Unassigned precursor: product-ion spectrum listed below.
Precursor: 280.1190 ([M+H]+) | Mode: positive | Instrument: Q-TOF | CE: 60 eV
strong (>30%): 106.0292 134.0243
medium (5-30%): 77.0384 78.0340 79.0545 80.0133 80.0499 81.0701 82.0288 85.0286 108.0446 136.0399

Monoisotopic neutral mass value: 279.1107
Ion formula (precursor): C14H18NO5+
Which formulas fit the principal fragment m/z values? 134.0243 C7H4NO2+; 108.0446 C6H6NO+; 106.0292 C6H4NO+; 85.0286 C4H5O2+; 81.0701 C6H9+; 80.0133 C4H2NO+; 79.0545 C6H7+; 78.0340 C5H4N+
Propose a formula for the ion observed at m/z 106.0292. C6H4NO+
Mass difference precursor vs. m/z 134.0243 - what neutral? C7H14O3
Motif-indicating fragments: 77.0384 = phenyl
State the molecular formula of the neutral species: C14H17NO5
Index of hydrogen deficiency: 7
What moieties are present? carboxylic acid, amide, phenol, benzene ring
Identify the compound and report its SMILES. O1CCCC1CCC(=O)Nc1ccc(O)c(C(=O)O)c1
